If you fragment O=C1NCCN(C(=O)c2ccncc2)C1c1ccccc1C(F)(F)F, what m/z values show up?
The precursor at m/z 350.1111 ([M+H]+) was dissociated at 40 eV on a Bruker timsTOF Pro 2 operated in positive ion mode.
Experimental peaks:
{350.112, 100}(C17H15F3N3O2+) {80.050, 50}(C5H6N+) {223.068, 47}(C11H9F2N2O+) {106.029, 38}(C6H4NO+) {135.056, 35}(C7H7N2O+) {259.069, 33}(C11H10F3N2O2+) {195.074, 31} {79.042, 28}(C5H5N+) {159.043, 24}(C8H6F3+) {293.091, 24}(C15H12F3N2O+) {123.056, 23}(C6H7N2O+) {279.075, 23}(C14H10F3N2O+) {287.063, 23}(C15H9F2N2O2+) {149.072, 21} {185.071, 19}(C11H9N2O+) {164.083, 18}
